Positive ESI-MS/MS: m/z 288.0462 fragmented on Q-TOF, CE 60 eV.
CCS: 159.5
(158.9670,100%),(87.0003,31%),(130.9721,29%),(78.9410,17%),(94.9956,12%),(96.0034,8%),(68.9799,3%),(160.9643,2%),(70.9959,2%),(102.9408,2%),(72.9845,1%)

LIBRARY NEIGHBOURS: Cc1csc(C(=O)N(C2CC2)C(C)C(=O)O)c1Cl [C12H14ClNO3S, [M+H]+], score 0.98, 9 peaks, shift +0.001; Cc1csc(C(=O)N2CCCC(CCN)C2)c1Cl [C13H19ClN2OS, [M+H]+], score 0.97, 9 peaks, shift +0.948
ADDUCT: [M+H]+
FORMULA: C12H14ClNO3S
PRECURSOR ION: C12H15ClNO3S+
FRAGMENTS: 158.9670 C6H4ClOS+; 130.9721 C5H4ClS+; 94.9956 C5H3S+
SMILES: Cc1csc(C(=O)N2CC(C)C(C(=O)O)C2)c1Cl
